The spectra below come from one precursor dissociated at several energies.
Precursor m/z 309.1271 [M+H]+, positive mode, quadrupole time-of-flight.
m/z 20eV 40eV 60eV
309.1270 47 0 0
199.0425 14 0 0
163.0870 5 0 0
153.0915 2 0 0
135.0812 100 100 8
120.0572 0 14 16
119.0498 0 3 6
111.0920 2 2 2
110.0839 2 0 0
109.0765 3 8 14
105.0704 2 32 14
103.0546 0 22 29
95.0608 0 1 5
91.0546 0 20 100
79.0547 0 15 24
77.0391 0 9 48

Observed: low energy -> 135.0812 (C9H11O+) base peak; high energy -> 91.0546 (C7H7+) base peak.
fragments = 199.0425 C9H11O3S+; 135.0812 C9H11O+; 120.0572 C8H8O+; 109.0765 C6H9N2+; 105.0704 C8H9+; 103.0546 C8H7+; 91.0546 C7H7+; 77.0391 C6H5+
formula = C15H20N2O3S
smiles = CCc1nc(C)cn1S(=O)(=O)c1cc(OC)c(C)cc1C
